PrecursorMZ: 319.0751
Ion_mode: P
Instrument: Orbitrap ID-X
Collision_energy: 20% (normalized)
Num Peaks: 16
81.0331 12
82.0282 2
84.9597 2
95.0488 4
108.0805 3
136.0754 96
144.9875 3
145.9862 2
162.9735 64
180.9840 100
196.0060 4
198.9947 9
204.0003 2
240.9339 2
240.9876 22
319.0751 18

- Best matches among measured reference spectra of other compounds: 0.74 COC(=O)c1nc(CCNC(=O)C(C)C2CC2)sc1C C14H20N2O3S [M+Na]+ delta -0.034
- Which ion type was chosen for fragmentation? [M+H-H2O]+
- Which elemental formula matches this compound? C15H16N2O5S
- Peak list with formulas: 196.0060 C8H6NO3S+; 136.0754 C8H10NO+; 108.0805 C7H10N+; 95.0488 C6H7O+; 81.0331 C5H5O+
- Structure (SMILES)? c1cccc(S(=O)(=O)N2CCCC2c2cc(C)no2)c1C(=O)O
